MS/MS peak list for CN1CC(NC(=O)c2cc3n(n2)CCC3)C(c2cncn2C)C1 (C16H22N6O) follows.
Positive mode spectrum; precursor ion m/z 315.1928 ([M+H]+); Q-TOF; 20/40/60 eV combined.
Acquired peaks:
strong (>30%): 135.056 315.193
medium (5-30%): 109.077 121.077 123.092 164.119 272.151
weak (<5%): 77.039 94.066 133.077 162.103 258.135
